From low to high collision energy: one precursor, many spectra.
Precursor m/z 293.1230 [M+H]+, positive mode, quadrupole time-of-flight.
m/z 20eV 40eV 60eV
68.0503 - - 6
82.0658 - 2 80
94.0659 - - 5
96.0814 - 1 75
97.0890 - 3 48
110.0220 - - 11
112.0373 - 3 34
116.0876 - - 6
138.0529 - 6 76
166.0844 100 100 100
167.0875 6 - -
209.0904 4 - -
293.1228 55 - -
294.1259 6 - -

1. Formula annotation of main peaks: 166.0844 C7H11F3N+, 138.0529 C5H7F3N+, 112.0373 C3H5F3N+, 110.0220 C3H3F3N+, 97.0890 C6H11N+, 96.0814 C6H10N+, 82.0658 C5H8N+
2. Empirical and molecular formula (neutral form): C11H15F3N4O2
3. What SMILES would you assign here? Cc1nc(C(=O)NC2CCC(C(F)(F)F)N(C)C2)no1
